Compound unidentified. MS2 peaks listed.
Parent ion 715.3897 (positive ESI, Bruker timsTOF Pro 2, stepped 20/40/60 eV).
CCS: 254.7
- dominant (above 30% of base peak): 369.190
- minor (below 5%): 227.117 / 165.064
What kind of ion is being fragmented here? [2M+Na]+
Predicted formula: C18H26N4O3
What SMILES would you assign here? CC(NC(=O)N1CCC(C(=O)Nc2ccccc2)CC1)C(=O)N(C)C
